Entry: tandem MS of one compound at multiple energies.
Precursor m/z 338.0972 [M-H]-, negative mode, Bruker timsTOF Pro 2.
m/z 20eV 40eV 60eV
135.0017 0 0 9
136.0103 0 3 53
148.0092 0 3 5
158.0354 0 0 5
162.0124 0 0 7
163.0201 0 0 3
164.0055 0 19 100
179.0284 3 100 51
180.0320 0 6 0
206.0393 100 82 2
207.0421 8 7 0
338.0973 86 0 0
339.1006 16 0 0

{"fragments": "206.0393 C9H8N3OS-; 179.0284 C8H7N2OS-", "formula": "C18H17N3O2S", "smiles": "CC(=O)Nc1ccc2nc(NC(=O)Cc3ccc(C)cc3)sc2c1"}
